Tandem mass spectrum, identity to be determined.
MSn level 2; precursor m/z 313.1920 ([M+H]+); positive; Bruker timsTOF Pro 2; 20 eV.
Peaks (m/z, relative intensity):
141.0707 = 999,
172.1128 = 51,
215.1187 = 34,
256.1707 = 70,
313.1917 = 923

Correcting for [M+H]+, the parent compound comes out at 313.1920 - 1.0073 = 312.1847 Da.
Got 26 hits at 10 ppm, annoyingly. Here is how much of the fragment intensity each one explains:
C10H26FN6O2P +2.7 ppm, 100%
C19H24N2O2 +3.0 ppm, 100%
C9H22F2N8O2 +4.3 ppm, 13%
C24H24 -9.9 ppm, 87%
Fragment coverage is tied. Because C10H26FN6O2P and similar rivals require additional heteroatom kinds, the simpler C19H24N2O2 is chosen (+3.0 ppm; RDBE 9).
Top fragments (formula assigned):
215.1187 C13H15N2O+, loss of C6H10O
172.1128 C12H14N+, loss of C7H11NO2
141.0707 C11H9+, loss of C8H16N2O2
Correct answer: CC(NC(=O)N(C)Cc1ccc2ccccc2c1)C1CCCO1 with formula C19H24N2O2
